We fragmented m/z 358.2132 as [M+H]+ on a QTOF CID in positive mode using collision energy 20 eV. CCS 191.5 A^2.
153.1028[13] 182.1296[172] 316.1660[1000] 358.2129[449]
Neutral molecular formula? C20H27N3O3. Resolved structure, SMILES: CC(C)Oc1ccccc1CC(=O)N1CC(CO)C(c2cnn(C)c2)C1.
